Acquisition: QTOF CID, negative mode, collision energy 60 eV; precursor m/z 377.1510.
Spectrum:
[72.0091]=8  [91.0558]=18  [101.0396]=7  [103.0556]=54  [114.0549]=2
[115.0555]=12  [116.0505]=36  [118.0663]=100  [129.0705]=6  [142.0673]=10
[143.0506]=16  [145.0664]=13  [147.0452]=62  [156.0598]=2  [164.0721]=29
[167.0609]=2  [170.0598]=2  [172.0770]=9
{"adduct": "[M-H]-", "formula": "C22H22N2O4", "precursor_ion": "C22H21N2O4-", "smiles": "CC(=O)N1C=Cc2ccccc2C1CC(=O)NC(Cc1ccccc1)C(=O)O"}
